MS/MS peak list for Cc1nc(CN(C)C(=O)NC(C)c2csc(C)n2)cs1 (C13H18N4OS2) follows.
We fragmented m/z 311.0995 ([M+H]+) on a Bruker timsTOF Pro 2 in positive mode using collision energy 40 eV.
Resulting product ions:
70.9958: 7%
85.0116: 9%
112.0221: 100% = C5H6NS+
126.0377: 88% = C6H8NS+
143.0642: 14% = C6H11N2S+
Collision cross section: 169.1
